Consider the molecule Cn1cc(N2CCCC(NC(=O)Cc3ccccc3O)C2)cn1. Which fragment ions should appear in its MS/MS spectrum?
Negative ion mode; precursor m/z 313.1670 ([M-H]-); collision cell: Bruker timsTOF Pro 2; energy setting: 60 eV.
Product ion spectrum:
abundant [30-100%]: 107.0504 [C7H7O-]
less abundant [5-30%]: 106.0424 [C5H4N3-], 133.0297 [C8H5O2-]
low abundance [0-5%]: 77.0386 [C6H5-], 106.0473
